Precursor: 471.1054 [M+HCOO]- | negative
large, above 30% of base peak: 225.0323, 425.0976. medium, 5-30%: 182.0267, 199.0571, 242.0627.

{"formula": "C22H22N2O3S2", "precursor_ion": "C23H23N2O5S2-", "class": "Benzenoids > Benzene and substituted derivatives > Benzenesulfonamides", "smiles": "NS(=O)(=O)c1ccc(CCNC(=O)C(Sc2ccccc2)c2ccccc2)cc1", "instrument": "Orbitrap ID-X", "collision_energy": "NCE 20%"}
